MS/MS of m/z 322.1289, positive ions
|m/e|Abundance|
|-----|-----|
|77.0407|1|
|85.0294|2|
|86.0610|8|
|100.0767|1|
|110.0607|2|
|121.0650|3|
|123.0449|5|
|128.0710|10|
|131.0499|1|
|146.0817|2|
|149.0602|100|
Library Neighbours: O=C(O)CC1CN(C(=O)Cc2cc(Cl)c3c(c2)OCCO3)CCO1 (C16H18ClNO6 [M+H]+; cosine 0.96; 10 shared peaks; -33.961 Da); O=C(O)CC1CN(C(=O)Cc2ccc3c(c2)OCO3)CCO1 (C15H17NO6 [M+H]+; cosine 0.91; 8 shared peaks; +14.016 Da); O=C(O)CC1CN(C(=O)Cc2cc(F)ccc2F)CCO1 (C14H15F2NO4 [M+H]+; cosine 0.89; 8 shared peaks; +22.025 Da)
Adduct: [M+H]+
Neutral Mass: 321.1212
Candidate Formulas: C12H15F4N5O (+1.1 ppm), C16H19NO6 (+1.2 ppm), C10H20F4N3O2P (-4.1 ppm); 46 CHNOPSFCl formulas within 10 ppm
Formula: C16H19NO6
Smiles: O=C(O)CC1CN(C(=O)Cc2ccc3c(c2)OCCO3)CCO1
Instrument: Bruker timsTOF Pro 2
Collision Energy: 40 eV
Ccs: 177.0
